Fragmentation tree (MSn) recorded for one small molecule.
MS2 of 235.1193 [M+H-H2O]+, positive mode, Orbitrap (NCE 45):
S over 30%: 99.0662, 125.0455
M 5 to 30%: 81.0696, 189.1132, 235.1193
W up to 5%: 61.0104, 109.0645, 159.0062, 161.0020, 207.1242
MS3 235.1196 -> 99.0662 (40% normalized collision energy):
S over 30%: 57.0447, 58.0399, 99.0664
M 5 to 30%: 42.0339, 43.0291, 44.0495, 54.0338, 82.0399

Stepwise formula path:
C11H15N4O2+ -(C8H8O2)-> C3H7N4+
Q: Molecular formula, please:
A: C11H16N4O3
Q: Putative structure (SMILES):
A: Cc1nc(NC(=O)C2CCCC(C(=O)O)C2)n[nH]1
